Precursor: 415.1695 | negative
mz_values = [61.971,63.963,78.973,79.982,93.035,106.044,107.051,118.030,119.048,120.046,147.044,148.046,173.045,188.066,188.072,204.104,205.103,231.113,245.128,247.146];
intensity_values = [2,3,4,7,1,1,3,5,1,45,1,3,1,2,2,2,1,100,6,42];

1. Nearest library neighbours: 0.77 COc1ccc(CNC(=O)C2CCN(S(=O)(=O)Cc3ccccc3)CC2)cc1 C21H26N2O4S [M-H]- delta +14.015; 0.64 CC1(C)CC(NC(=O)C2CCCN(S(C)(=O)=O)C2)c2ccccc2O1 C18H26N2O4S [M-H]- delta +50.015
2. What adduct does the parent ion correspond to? [M-H]-
3. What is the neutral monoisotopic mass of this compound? 416.1770
4. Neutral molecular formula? C22H28N2O4S
5. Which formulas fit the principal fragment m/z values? 247.146 C14H19N2O2-, 245.128 C14H17N2O2-, 231.113 C13H15N2O2-, 120.046 C7H6NO-, 79.982 H2NO2S-
6. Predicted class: Piperidines
7. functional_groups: amide, methoxy, sulfonamide, benzene ring, piperidine
8. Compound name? N-(4-methoxybenzyl)-1-[(2-methylbenzyl)sulfonyl]piperidine-4-carboxamide
9. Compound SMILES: COc1ccc(CNC(=O)C2CCN(S(=O)(=O)Cc3ccccc3C)CC2)cc1
10. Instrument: Bruker timsTOF Pro 2
11. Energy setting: 60 eV
12. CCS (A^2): 197.8
